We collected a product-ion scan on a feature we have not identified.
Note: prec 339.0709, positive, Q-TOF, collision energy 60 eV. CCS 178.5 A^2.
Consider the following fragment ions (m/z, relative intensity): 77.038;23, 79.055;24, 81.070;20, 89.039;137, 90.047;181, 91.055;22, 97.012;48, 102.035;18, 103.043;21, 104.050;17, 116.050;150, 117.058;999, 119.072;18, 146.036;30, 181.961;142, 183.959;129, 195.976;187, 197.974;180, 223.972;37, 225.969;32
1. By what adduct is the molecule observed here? [M+H]+
2. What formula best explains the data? C15H19BrN2O2
3. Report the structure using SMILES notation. CC(O)(CNC(=O)C1(c2cncc(Br)c2)CC1)C1CC1
